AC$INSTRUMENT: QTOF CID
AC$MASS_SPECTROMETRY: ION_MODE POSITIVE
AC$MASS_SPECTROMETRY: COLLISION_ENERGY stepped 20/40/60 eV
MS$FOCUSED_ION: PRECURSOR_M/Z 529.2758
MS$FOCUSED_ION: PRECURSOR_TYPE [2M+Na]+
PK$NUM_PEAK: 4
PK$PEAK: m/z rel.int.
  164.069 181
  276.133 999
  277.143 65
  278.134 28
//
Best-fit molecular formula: C12H19N3O3
Write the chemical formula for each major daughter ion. 164.069 C7H11NNaO2+
Translate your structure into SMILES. Cc1noc(C)c1NC(=O)NC(C)C1CCCO1
